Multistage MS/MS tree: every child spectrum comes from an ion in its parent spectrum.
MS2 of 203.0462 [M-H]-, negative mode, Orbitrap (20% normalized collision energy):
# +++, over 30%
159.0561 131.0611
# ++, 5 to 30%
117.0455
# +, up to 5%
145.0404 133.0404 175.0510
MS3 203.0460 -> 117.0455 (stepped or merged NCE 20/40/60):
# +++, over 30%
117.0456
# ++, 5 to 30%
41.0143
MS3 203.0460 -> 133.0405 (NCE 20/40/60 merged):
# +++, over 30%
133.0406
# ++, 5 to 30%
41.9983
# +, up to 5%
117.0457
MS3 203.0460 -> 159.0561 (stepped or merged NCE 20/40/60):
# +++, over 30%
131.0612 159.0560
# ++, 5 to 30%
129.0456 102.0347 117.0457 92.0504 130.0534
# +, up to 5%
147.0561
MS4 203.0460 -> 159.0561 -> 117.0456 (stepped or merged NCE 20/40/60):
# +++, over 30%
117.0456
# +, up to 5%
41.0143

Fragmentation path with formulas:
C10H7N2O3- -(C3H2O3)-> C7H5N2-
C10H7N2O3- -(CO2)-> C9H7N2O- -(C2H2O)-> C7H5N2-
formula: C10H8N2O3
smiles: O=C(O)Cn1c(=O)cnc2ccccc21
